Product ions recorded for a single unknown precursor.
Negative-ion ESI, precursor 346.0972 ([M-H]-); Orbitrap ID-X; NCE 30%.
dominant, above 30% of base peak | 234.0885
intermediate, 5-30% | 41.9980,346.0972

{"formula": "C17H18ClN3O3", "smiles": "O=C1NC2=C(C(=O)N(CC3CCCO3)C2)C(c2ccccc2Cl)N1"}
